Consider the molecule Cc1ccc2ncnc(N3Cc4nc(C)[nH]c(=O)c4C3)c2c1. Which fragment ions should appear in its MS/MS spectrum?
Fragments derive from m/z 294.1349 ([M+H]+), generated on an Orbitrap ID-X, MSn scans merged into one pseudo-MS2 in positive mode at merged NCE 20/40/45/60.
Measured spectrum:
large: 277.1086 [C16H13N4O+], 294.1351 [C16H16N5O+], 208.0871, 249.1136. medium: 160.0870 [C9H10N3+], 193.0761, 107.0606 [C6H7N2+], 235.0980, 145.0763 [C9H9N2+], 198.1028, 225.1137, 143.0604 [C9H7N2+], 159.0917, 250.0977, 164.0495, 116.0494.
